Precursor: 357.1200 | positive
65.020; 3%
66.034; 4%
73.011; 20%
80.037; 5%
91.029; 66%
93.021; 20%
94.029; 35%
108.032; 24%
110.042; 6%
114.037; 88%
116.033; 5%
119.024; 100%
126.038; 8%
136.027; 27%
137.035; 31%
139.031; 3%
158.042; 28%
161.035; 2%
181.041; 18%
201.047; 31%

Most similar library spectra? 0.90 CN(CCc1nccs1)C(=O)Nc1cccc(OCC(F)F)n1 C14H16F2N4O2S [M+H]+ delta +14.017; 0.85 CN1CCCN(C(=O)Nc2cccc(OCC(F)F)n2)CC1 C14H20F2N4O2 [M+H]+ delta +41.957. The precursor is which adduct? [M+H]+. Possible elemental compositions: C14H25FO5S2 (-0.1 ppm), C12H19F3N4O3S (-0.8 ppm), C15H18F2N4O2S (+2.4 ppm), C9H18ClF5N6O (-6.6 ppm), C17H17ClN6O (-7.1 ppm); 102 CHNOPSFCl formulas within 10 ppm. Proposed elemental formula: C15H18F2N4O2S. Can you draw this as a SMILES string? Cc1cnc(CCN(C)C(=O)Nc2cccc(OCC(F)F)n2)s1. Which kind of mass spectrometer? Bruker timsTOF Pro 2. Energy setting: 60 eV. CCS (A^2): 181.1.
